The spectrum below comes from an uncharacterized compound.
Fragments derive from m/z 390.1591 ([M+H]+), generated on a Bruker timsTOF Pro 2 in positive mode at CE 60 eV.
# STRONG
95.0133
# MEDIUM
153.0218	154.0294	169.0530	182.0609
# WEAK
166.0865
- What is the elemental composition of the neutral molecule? C20H24ClN3O3
- Annotation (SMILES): CN1CCCN(C(=O)C(NC(=O)c2ccco2)C(C)C)c2cc(Cl)ccc21
